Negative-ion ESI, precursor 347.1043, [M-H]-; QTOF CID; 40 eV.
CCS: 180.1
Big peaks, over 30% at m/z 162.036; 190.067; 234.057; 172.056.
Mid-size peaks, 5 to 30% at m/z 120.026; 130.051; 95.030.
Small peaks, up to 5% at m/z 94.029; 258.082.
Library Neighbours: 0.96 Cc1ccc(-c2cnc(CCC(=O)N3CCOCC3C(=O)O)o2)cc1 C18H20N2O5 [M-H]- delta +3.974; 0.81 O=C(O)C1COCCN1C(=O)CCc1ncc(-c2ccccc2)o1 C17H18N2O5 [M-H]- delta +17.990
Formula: C17H17FN2O5
Smiles: O=C(O)C1COCCN1C(=O)CCc1ncc(-c2ccc(F)cc2)o1
